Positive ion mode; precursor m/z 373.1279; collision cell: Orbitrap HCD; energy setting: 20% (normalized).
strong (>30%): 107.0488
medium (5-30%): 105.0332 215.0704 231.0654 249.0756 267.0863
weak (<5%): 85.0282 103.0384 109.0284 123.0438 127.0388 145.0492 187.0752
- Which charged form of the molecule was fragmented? [M+H-H2O]+
- Key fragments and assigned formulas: 231.0654 C13H11O4+, 107.0488 C7H7O+, 105.0332 C7H5O+
- Do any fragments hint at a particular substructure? 105.0332 = benzoyl
- Formula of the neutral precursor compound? C20H22O8
- Which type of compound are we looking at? Organic oxygen compounds > Organooxygen compounds > Carbohydrates and carbohydrate conjugates
- Where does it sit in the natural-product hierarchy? Shikimates and Phenylpropanoids; Phenolic acids (C6-C1); Simple phenolic acids
- Predicted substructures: ester; alcohol; glycoside; benzene ring
- Compound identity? Populin
- Connectivity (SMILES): O=C(OCC1OC(Oc2ccccc2CO)C(O)C(O)C1O)c1ccccc1
